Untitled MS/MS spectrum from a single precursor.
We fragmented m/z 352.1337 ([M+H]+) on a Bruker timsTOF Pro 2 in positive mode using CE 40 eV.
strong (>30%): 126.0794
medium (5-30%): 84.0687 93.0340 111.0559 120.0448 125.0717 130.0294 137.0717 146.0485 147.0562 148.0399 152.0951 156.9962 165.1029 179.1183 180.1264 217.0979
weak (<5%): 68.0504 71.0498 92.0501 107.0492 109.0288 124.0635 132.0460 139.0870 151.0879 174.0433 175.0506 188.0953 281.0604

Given [M+H]+, one obtains M = 352.1337 - 1.0073 = 351.1264 Da.
Candidates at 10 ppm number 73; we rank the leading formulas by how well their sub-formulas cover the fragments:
C16H19ClFN5O +0.6 ppm, 100%
C14H15F2N7O2 +2.5 ppm, 100%
C16H21N3O4S +3.3 ppm, 100%
Peak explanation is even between C16H21N3O4S and C14H15F2N7O2. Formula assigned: C16H21N3O4S (+3.3 ppm, RDBE 8).
Fragment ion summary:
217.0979 C12H13N2O2+, loss of C4H9NO2S
156.9962 C6H5O3S+, loss of C10H17N3O
147.0562 C8H7N2O+, loss of C8H15NO3S
126.0794 C6H10N2O+, loss of C10H12NO3S
125.0717 C6H9N2O+, loss of C10H13NO3S
93.0340 C6H5O+, loss of C10H17N3O3S
84.0687 C4H8N2+, loss of C12H14NO4S
Pieces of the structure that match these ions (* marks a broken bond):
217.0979 *c1ccc(OCc2nnc(C(C)C)o2)cc1
156.9962 *Oc1ccc(S(*)(=O)=O)cc1
126.0794 *Cc1nnc(C(C)C)o1
125.0717 *Cc1nnc(C(C)C)o1
The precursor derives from N-(cyclopropylmethyl)-4-{[5-(propan-2-yl)-1,3,4-oxadiazol-2-yl]methoxy}benzene-1-sulfonamide (C16H21N3O4S), SMILES CC(C)c1nnc(COc2ccc(S(=O)(=O)NCC3CC3)cc2)o1.
